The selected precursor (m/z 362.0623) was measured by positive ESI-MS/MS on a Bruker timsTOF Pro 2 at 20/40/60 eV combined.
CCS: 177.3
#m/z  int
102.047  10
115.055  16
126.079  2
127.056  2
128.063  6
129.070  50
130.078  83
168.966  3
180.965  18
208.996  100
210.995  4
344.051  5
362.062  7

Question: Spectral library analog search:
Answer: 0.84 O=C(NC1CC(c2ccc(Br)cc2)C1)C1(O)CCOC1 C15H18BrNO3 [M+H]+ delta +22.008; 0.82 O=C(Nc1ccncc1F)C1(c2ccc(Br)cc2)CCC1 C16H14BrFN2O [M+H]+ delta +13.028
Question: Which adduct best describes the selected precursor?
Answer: [M+H]+
Question: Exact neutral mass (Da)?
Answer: 361.0538
Question: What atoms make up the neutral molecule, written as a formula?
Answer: C15H16BrN5O
Question: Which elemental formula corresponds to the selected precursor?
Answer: C15H17BrN5O+
Question: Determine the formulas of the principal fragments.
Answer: 208.996 C10H10Br+, 130.078 C10H10+, 129.070 C10H9+
Question: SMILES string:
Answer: O=C(NC1(c2nnn[nH]2)CC1)C1(c2cccc(Br)c2)CCC1
